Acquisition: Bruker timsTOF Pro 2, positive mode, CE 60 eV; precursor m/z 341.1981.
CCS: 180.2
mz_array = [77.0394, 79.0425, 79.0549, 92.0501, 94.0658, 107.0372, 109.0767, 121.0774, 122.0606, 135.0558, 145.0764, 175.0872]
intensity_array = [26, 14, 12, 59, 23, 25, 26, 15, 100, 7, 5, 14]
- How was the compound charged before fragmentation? [M+H]+
- What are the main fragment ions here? 175.0872 C10H11N2O+; 122.0606 C7H8NO+; 121.0774 C7H9N2+; 109.0767 C6H9N2+; 94.0658 C6H8N+; 92.0501 C6H6N+; 79.0425 C5H5N+; 77.0394 C6H5+
- Proposed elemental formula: C19H24N4O2
- What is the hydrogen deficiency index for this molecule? 10
- Moieties: amide; methoxy; tertiary amine; pyridine; piperidine
- Can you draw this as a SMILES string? COc1cccc(CN2CCCC(C(=O)Nc3cccc(C)n3)C2)n1
